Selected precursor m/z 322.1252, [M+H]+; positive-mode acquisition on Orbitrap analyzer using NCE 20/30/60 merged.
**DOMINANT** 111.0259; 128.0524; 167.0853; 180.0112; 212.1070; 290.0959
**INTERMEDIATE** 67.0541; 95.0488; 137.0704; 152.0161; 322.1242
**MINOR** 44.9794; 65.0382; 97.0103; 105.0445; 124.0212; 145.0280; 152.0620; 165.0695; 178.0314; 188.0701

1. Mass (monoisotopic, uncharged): 321.1187
2. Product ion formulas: 212.1070 C14H14NO+; 167.0853 C13H11+; 152.0161 C7H6NOS+; 128.0524 C6H10NS+; 111.0259 C6H7S+
3. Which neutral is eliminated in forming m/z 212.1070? C6H6S
4. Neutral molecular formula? C20H19NOS
5. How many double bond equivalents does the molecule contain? 12
6. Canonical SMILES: O=C(Cc1ccc(-c2ccccc2)cc1)NCCc1cccs1
7. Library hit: 2-[1,1'-biphenyl]-4-yl-N-[2-(2-thienyl)ethyl]acetamide
